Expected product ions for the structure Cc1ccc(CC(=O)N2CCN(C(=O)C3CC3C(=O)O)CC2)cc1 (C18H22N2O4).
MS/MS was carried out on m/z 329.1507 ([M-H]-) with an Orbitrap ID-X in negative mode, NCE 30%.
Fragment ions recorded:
mz,int (%),assignment
197.093,100,C9H13N2O3-
153.103,46,C8H13N2O-
329.152,37,
110.061,28,C6H8NO-
131.050,20,C9H7O-
329.149,15,C18H21N2O4-
84.045,11,C4H6NO-
217.135,7,
105.071,6,C8H9-
111.009,5,C5H3O3-
